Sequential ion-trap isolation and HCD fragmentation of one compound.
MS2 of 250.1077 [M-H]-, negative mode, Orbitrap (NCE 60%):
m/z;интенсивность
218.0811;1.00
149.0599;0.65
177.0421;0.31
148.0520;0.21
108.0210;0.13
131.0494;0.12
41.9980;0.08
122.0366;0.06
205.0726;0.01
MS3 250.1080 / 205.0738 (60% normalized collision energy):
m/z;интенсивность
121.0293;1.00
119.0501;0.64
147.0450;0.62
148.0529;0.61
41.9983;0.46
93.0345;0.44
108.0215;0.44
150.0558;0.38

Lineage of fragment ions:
C13H16NO4-, minus C2H5O gives C11H11NO3-
Which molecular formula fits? C13H17NO4
Chemotaxonomic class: Benzenoids > Benzene and substituted derivatives > Benzoic acids and derivatives
SMILES: C=CCc1cc(OC)c(O)c(C(=O)NCCO)c1
Name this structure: Alibendol
